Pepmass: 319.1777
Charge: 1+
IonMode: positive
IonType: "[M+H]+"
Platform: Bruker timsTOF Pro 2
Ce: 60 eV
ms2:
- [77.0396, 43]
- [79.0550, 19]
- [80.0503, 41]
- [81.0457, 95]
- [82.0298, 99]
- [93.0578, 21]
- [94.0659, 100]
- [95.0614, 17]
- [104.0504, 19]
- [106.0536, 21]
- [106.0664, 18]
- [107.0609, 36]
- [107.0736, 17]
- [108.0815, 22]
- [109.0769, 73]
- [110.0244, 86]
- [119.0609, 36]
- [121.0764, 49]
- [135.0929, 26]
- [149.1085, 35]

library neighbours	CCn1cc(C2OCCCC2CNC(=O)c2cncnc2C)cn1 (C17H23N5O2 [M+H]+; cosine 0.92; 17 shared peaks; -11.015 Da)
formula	C16H22N4O3
fragments	110.0244 C5H4NO2+, 109.0769 C6H9N2+, 94.0659 C6H8N+, 82.0298 C4H4NO+, 81.0457 C4H5N2+
smiles	CCn1cc(C2OCCCC2CNC(=O)c2ocnc2C)cn1
